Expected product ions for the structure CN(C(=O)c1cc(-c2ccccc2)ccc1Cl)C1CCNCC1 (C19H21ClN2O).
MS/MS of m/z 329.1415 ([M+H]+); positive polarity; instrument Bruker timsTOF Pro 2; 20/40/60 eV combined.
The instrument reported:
**abundant** 329.1424; 84.0810; 152.0625; 215.0266
**less abundant** 246.0692; 145.0637; 327.1257
Ion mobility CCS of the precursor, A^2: 183.7
